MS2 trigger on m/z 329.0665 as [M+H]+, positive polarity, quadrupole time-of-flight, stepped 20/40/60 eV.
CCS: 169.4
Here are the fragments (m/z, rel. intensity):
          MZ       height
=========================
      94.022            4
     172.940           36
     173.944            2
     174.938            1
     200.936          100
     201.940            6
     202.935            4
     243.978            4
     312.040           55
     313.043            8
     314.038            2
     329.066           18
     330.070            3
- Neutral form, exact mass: 328.0587
- In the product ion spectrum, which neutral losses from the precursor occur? H3N (ammonia) to 312.040
- So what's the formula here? C14H18BrFN2O
- Unsaturation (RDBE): 6
- Translate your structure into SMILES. CC(N)C1CCCN(C(=O)c2ccc(Br)c(F)c2)C1
